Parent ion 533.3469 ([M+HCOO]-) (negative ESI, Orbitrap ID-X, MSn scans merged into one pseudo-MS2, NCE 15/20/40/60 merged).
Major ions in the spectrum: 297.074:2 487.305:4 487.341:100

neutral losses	CH2O2 (formic acid from the adduct) to 487.341
formula	C30H48O5
class	Lipids and lipid-like molecules > Prenol lipids > Triterpenoids
name	Uncargenin C
smiles	CC1(C)CCC2(C(=O)O)CCC3(C)C(=CCC4C5(C)CCC(O)C(C)(CO)C5C(O)CC43C)C2C1
